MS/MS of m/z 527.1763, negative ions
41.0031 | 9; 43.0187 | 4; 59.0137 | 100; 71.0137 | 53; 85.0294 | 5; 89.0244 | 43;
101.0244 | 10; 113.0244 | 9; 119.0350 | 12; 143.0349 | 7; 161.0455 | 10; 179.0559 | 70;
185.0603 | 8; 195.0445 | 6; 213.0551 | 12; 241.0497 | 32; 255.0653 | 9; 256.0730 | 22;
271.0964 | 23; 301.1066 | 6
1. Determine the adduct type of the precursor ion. [M+HCOO]-
2. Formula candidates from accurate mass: C23H30O11 (-1.5 ppm), C26H31N2O3PS (-2.5 ppm), C25H25ClF2N6 (-3.4 ppm), C21H29F3O9 (+3.6 ppm), C22H34ClF2O5P (-4.0 ppm); 163 CHNOPSFCl formulas within 5 ppm
3. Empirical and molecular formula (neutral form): C23H30O11
4. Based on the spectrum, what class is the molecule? Phenylpropanoids and polyketides > Stilbenes > Stilbene glycosides
5. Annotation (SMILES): COc1cc(C(CO)C(OC2OC(CO)C(O)C(O)C2O)c2ccc(O)c(OC)c2)ccc1O
6. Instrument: Orbitrap ID-X, MSn scans merged into one pseudo-MS2
7. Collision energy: merged NCE 15/20/40/60
